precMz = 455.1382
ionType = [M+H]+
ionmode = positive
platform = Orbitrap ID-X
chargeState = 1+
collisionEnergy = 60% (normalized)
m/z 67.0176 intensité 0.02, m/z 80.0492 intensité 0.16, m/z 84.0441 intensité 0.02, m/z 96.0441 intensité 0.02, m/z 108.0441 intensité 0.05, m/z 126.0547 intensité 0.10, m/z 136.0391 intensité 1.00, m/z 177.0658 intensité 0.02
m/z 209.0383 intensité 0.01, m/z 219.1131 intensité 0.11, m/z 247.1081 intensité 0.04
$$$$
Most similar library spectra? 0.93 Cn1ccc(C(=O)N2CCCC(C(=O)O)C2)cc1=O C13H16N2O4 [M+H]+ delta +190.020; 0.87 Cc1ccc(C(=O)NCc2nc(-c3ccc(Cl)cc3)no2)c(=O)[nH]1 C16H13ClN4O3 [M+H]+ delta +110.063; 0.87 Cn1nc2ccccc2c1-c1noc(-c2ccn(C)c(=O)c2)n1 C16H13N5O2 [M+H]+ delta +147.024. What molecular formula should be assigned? C22H22N4O5S. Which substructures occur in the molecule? amide, benzene ring, pyridine, piperidine, thiazole. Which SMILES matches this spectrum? Cn1ccc(C(=O)N2CCCCC2C(=O)Nc2nc3cc4c(cc3s2)OCCO4)cc1=O.
